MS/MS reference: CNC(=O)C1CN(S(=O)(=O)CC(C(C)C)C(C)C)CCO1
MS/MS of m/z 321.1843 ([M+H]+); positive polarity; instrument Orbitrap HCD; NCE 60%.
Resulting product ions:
41.0384,18.4 43.0541,11.6 44.0493,6.4 56.0492,6.5 57.0696,100.0 58.0649,8.8 71.0488,4.7 71.0852,8.7 72.0440,3.5 86.0596,87.4 116.0702,7.0 137.0595,3.0 145.0967,5.0.
